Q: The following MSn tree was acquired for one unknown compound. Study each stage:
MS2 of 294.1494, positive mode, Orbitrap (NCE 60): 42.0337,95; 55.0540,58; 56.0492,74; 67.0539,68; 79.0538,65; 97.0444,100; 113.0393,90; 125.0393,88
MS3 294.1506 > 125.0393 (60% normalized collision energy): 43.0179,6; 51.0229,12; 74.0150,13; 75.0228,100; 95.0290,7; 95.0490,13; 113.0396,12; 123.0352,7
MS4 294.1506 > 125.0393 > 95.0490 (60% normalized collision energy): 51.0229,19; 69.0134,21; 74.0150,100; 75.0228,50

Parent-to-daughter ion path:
C16H21FNO3+ -(C9H15NO2)-> C7H6FO+
- Ion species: [M+H]+
- Formula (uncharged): C16H20FNO3
- Structure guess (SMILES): O=C(COc1cccc(F)c1)N1CC(C2CCOCC2)C1
